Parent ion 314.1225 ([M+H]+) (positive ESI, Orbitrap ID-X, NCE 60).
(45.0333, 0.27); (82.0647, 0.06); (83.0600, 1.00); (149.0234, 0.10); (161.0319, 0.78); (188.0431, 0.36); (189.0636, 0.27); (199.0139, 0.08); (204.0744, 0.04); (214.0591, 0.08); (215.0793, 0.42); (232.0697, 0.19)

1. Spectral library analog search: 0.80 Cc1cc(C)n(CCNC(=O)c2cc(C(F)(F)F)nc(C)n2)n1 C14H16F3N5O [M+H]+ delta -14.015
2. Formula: C13H14F3N5O
3. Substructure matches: amide, imidazole, pyrimidine, trifluoromethyl
4. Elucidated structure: Cc1nc(C(=O)NCCn2ccnc2C)cc(C(F)(F)F)n1
